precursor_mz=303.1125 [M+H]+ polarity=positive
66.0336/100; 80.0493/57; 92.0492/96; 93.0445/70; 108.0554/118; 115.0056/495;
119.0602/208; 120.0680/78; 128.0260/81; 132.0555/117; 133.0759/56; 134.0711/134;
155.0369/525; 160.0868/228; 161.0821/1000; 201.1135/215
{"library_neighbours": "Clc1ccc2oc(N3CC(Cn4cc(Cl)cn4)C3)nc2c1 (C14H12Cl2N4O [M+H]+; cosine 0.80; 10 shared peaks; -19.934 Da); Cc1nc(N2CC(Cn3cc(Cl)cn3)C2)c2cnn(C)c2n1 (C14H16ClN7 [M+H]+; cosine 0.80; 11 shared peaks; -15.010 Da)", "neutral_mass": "302.1047", "candidate_formulas": "C14H15ClN6 (+1.8 ppm), C10H20ClFN2O5 (+2.5 ppm), C9H20FN2O6P (+3.1 ppm); 27 CHNOPSFCl formulas within 5 ppm", "formula": "C14H15ClN6", "groups": "pyrazole, pyrimidine, aryl chloride", "smiles": "Cc1cc(N2CC(Cn3cc(Cl)cn3)C2)n2nccc2n1", "instrument": "Orbitrap ID-X", "collision_energy": "60% (normalized)"}
